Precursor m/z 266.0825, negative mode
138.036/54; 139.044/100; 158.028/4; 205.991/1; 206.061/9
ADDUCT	[M-H]-
CANDIDATE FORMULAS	C16H13NO3 (+0.9 ppm), C8H14F5NO3 (+1.5 ppm), C13H14FNO4 (-3.4 ppm), C11H22ClNS2 (+5.8 ppm), C9H18FN3OS2 (+8.4 ppm); 23 CHNOPSFCl formulas within 10 ppm
FORMULA	C13H14FNO4
FRAGMENTS	206.061 C11H9FNO2-, 139.044 C7H6FNO-, 138.036 C7H5FNO-
GROUPS	carboxylic acid; amide; methoxy; benzene ring; aryl fluoride
SMILES	COc1ccc(N(C)C(=O)C2(C(=O)O)CC2)cc1F
NAME	1-[(3-fluoro-4-methoxyphenyl)(methyl)carbamoyl]cyclopropane-1-carboxylic acid
INSTRUMENT	Bruker timsTOF Pro 2
COLLISION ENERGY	40 eV
CCS	168.9
